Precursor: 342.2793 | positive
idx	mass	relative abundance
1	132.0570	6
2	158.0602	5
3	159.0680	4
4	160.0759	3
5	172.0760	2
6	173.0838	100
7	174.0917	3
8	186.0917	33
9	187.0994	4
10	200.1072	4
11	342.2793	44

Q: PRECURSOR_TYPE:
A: [M+H]+
Q: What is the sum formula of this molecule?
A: C23H35NO
Q: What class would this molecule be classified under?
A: Organoheterocyclic compounds > Quinolines and derivatives > Quinolones and derivatives
Q: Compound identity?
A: Dihydroevocarpine
Q: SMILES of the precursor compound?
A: CCCCCCCCCCCCCc1cc(=O)c2ccccc2n1C
Q: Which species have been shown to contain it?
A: Tetradium ruticarpum
Q: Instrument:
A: Orbitrap ID-X
Q: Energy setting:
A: 60% (normalized)
